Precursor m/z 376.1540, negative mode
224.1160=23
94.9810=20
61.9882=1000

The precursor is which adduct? [M+Cl]-. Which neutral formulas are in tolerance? C18H23N5O2 (-1.7 ppm), C11H28FN7S2 (+4.2 ppm), C12H29Cl2N7 (-4.5 ppm); 16 CHNOPSFCl formulas within 5 ppm. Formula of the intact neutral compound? C18H23N5O2. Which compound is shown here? N-(1-cyclohexyl-5-oxopyrrolidin-3-yl)-1-methyl-1H-1,2,3-benzotriazole-5-carboxamide. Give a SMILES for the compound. Cn1nnc2cc(C(=O)NC3CC(=O)N(C4CCCCC4)C3)ccc21. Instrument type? Orbitrap ID-X. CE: NCE 20%.
